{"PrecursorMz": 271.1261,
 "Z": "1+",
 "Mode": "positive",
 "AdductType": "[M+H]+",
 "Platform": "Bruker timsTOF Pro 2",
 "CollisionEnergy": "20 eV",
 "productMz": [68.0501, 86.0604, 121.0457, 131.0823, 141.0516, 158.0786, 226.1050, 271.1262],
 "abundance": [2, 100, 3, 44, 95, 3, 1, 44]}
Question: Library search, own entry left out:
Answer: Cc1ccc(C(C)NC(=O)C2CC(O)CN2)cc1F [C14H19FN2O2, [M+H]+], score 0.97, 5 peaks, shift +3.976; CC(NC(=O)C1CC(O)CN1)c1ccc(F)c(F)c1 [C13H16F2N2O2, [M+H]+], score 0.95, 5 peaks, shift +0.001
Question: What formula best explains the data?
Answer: C13H16F2N2O2
Question: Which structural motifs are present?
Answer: amide; alcohol; secondary amine; benzene ring; pyrrolidine; aryl fluoride
Question: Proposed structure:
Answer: CC(NC(=O)C1CC(O)CN1)c1ccc(F)cc1F
